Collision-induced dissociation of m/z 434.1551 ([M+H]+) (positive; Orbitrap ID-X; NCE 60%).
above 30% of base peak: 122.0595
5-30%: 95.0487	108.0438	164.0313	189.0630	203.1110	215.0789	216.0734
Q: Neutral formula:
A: C19H18F3N7O2
Q: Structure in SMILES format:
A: COc1ccc(-n2nnc(C(=O)N3CCN(c4ccc(C(F)(F)F)cn4)CC3)n2)cc1
